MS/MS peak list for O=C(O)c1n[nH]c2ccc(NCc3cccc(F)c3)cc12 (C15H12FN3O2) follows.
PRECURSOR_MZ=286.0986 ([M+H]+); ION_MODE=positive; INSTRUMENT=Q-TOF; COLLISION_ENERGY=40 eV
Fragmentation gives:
strong (>30%): 109.0450
medium (5-30%): 133.0631 132.0561 160.0510 83.0291 177.0537 105.0448
weak (<5%): 159.0430 103.0416
